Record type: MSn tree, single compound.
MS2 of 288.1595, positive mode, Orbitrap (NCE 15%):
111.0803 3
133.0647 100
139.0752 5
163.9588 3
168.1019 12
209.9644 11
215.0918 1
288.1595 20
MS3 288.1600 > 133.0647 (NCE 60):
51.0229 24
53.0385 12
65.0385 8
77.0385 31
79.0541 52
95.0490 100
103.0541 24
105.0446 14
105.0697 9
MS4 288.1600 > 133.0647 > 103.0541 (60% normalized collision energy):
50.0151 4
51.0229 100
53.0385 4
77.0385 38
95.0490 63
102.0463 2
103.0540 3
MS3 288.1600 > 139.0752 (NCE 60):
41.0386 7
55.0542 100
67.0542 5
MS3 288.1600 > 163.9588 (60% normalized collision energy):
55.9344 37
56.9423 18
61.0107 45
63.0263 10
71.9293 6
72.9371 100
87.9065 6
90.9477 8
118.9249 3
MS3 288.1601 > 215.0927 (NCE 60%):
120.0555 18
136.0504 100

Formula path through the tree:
C17H22NO3+ -(C8H13NO2)-> C9H9O+ -(CH2O)-> C8H7+
C17H22NO3+ -(C9H11NO)-> C8H11O2+
C17H22NO3+ -(C4H9O)-> C13H13NO2+
Adduct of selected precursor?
[M+H]+
Molecular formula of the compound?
C17H21NO3
Enter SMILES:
O=C(NCc1cccc2c1OCC2)C12CCCC1OCC2
